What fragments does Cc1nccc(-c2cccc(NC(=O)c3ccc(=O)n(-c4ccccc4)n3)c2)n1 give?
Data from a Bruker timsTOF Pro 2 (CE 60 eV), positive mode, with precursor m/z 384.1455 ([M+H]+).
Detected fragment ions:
77.039 100
89.039 9
101.040 3
105.046 4
115.055 83
116.051 39
143.061 4
144.045 80
158.085 22
168.069 3
169.076 4
171.055 6
185.095 6
212.082 92
CCS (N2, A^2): 207.3
